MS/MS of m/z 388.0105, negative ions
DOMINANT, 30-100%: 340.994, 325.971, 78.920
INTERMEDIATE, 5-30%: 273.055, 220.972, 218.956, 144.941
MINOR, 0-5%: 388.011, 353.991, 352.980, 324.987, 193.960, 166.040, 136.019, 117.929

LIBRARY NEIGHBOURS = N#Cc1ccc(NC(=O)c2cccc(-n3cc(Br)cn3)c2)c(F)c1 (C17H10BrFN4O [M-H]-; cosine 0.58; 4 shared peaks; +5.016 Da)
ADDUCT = [M-H]-
FORMULA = C17H13BrFN3O2
PRECURSOR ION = C17H12BrFN3O2-
DIAGNOSTIC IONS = 78.920 = bromide
SMILES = COc1ccc(F)c(NC(=O)c2cccc(-n3cc(Br)cn3)c2)c1
NAME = 3-(4-bromo-1H-pyrazol-1-yl)-N-(2-fluoro-5-methoxyphenyl)benzamide
INSTRUMENT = Bruker timsTOF Pro 2
COLLISION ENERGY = 40 eV
CCS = 185.6
